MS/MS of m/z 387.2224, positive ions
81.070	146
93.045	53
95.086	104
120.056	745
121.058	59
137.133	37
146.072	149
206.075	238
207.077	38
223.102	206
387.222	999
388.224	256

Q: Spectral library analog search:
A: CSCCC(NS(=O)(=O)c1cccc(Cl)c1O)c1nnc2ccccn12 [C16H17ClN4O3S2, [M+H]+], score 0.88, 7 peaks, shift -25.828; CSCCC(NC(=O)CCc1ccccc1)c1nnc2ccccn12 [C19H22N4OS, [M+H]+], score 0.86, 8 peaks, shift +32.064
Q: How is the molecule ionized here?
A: [M+H]+
Q: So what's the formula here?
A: C21H30N4OS
Q: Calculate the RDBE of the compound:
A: 9
Q: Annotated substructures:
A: amide; thioether; pyridine
Q: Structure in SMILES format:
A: CSCCC(NC(=O)C1CCC2CCCCC2C1)c1nnc2ccccn12
Q: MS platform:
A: Bruker timsTOF Pro 2
Q: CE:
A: 20/40/60 eV combined
Q: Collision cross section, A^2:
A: 202.7
